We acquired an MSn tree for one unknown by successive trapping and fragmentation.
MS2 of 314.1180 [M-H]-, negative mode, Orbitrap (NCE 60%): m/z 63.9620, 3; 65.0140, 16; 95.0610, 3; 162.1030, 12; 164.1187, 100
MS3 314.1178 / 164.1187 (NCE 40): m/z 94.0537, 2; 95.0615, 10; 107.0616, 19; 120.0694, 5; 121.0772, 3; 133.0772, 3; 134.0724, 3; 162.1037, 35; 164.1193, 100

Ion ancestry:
C13H20N3O4S-, minus C4H6O4S gives C9H14N3-
1. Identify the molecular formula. C13H21N3O4S
2. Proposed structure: CCCS(=O)(=O)N1CCCC(c2nc(C(=O)O)c(C)[nH]2)C1
